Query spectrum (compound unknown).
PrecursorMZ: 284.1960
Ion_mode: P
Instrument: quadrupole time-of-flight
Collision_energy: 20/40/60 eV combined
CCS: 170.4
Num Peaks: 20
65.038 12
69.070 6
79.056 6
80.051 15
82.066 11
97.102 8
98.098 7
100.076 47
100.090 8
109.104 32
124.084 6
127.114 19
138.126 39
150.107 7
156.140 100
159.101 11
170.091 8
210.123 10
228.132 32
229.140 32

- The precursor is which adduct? [M+H]+
- What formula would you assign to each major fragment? 156.140 C9H18NO+; 109.104 C8H13+; 100.076 C5H10NO+
- Can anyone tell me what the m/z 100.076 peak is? C5H10NO+
- What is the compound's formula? C14H25N3O3
- Sum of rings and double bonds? 4
- SMILES: COC(C)c1noc(CNC2CC(C)(C)OC2(C)C)n1
